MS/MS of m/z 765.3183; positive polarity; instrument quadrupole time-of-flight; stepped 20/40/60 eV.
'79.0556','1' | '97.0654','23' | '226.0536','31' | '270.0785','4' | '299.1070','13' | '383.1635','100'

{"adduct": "[2M+H]+", "formula": "C18H26N2O5S", "precursor_ion": "C36H53N4O10S2+", "smiles": "CCNS(=O)(=O)c1ccc(C)c(C(=O)N2CCOC3(CCCOC3)C2)c1"}
